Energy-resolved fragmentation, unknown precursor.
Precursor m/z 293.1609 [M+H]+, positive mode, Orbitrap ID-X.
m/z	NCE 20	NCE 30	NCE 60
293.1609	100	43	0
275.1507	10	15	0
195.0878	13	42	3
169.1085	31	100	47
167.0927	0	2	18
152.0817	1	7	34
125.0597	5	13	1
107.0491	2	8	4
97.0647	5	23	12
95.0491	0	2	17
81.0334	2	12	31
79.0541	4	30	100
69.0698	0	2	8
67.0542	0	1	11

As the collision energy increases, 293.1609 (C14H21N4O3+) gives way to 79.0541 (C6H7+) as the dominant ion.
Fragments	275.1507 C14H19N4O2+, 195.0878 C8H11N4O2+, 169.1085 C7H13N4O+, 167.0927 C7H11N4O+, 152.0817 C7H10N3O+, 125.0597 C7H9O2+, 97.0647 C6H9O+, 95.0491 C6H7O+
Formula	C14H20N4O3
Smiles	C1CC(c2n[nH]c(=O)[nH]2)CCN1C(=O)C1CC2CCC1O2
